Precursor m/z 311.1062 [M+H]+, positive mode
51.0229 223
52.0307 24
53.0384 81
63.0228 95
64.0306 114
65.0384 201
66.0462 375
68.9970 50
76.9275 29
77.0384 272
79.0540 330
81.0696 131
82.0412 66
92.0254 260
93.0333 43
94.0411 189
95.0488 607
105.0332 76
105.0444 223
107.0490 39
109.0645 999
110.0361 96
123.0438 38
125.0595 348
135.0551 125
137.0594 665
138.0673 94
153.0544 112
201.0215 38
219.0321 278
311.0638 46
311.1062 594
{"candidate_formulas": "C14H18N2O4S (+0.6 ppm), C14H15F5O2 (-1.0 ppm), C17H15ClN4 (+1.3 ppm), C16H20Cl2N2 (-4.6 ppm), C11H16F6O3 (-4.6 ppm); 29 CHNOPSFCl formulas within 5 ppm", "formula": "C14H18N2O4S", "precursor_ion": "C14H19N2O4S+", "fragments": "137.0594 C8H9O2+, 109.0645 C7H9O+, 95.0488 C6H7O+", "smiles": "c1(OC)ccc(OC)c(S(=O)(=O)n2ccnc2CCC)c1", "name": "1-(2,5-Dimethoxy-benzenesulfonyl)-2-propyl-1H-imidazole", "instrument": "Orbitrap ID-X, MSn scans merged into one pseudo-MS2", "collision_energy": "NCE 20/30/40/60 merged"}
